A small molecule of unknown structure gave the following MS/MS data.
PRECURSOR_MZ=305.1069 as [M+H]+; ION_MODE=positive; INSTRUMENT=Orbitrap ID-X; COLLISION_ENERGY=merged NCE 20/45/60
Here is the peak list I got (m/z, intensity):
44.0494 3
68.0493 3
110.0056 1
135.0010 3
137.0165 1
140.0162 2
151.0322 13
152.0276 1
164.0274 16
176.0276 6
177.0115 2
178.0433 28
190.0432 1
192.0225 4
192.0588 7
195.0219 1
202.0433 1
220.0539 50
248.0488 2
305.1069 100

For [M+H]+ the neutral molecule weighs 305.1069 - 1.0073 = 304.0996.
Candidate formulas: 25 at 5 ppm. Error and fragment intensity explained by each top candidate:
C14H16N4O2S +0.7 ppm, 100%
C13H18ClFN2O3 +2.1 ppm, 98%
C12H18FN2O4P +2.6 ppm, 98%
C9H17ClN8S +3.6 ppm, 93%
Best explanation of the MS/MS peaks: C14H16N4O2S (+0.7 ppm, RDBE 9).
How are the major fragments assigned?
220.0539 C10H10N3OS+, loss of C4H7NO
192.0588 C9H10N3S+, loss of C5H7NO2
192.0225 C8H6N3OS+, loss of C6H11NO
178.0433 C8H8N3S+, loss of C6H9NO2
176.0276 C8H6N3S+, loss of C6H11NO2
164.0274 C7H6N3S+, loss of C7H11NO2
The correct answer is N-cyclopropyl-4-{thieno[2,3-d]pyrimidin-4-yl}morpholine-2-carboxamide, C14H16N4O2S, SMILES N1(c2ncnc3sccc23)CCOC(C(=O)NC2CC2)C1.
